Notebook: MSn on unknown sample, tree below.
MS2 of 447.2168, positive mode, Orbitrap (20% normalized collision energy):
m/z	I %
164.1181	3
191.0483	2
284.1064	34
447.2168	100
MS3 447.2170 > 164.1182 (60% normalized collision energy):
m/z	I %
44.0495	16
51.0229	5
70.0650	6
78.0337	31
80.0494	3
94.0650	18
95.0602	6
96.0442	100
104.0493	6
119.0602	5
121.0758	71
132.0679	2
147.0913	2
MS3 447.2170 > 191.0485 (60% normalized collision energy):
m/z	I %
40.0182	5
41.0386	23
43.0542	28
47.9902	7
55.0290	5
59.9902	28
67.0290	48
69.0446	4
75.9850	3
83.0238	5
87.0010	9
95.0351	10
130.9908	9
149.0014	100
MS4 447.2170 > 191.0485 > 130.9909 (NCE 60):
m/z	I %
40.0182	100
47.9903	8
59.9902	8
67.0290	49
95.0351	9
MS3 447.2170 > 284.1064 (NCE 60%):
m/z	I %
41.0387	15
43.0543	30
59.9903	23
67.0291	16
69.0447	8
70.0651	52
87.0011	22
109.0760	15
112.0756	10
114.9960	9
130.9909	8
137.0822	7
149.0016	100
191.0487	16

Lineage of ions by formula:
C21H31N6O3S+ -(C12H17N3O3S)-> C9H14N3+
C21H31N6O3S+ -(C15H20N4)-> C6H11N2O3S+ -(C3H8O)-> C3H3N2O2S+
C21H31N6O3S+ -(C9H13N3)-> C12H18N3O3S+
1. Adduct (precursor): [M+H]+
2. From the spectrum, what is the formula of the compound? C21H30N6O3S
3. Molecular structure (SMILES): CC(C)n1cnc(S(=O)(=O)N2CCCC(C(=O)N3CCN(c4ccccn4)CC3)C2)c1
4. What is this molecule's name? 1-(1-{[1-(PROPAN-2-YL)-1H-IMIDAZOL-4-YL]SULFONYL}PIPERIDINE-3-CARBONYL)-4-(PYRIDIN-2-YL)PIPERAZINE
